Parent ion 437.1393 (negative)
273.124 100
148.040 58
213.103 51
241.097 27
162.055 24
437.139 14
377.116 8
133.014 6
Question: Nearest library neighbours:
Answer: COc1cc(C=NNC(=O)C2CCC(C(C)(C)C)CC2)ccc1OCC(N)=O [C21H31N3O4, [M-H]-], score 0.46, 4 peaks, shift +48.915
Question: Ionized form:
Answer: [M+HCOO]-
Question: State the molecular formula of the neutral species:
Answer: C19H24N2O5S
Question: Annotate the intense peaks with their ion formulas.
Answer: 273.124 C15H17N2O3-; 241.097 C14H13N2O2-; 213.103 C13H13N2O-; 162.055 C9H8NO2-; 148.040 C8H6NO2-
Question: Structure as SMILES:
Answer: COc1cc(C#N)ccc1OCC(=O)N(C1CCCC1)C1CCS(=O)(=O)C1
Question: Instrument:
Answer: Bruker timsTOF Pro 2
Question: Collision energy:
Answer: 20 eV
Question: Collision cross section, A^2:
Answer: 203.7
